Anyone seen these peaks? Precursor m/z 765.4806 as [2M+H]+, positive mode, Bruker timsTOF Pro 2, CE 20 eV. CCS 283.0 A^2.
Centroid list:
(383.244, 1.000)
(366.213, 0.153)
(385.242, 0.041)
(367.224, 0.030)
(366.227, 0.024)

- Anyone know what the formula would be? C22H30N4O2
